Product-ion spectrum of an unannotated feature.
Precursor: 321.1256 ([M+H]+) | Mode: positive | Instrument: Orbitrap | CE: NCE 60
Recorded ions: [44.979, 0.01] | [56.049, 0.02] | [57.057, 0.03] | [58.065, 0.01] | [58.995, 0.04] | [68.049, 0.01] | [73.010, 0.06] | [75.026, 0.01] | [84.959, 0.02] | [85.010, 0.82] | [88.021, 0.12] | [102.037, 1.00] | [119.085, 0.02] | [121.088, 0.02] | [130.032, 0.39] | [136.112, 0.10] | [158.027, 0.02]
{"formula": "C16H20N2O3S", "smiles": "Cc1cc(C)c(NC(=O)CN2C(=O)CSC(C)C2=O)c(C)c1"}
